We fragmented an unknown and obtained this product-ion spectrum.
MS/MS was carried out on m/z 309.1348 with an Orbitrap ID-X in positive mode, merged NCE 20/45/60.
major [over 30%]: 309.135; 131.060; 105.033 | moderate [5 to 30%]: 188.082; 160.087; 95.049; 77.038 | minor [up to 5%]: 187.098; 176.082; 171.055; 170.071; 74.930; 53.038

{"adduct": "[M+H]+", "precursor_ion": "C17H17N4O2+", "formula": "C17H16N4O2", "smiles": "NC(=O)Cn1c(CNC(=O)c2ccccc2)nc2ccccc21"}
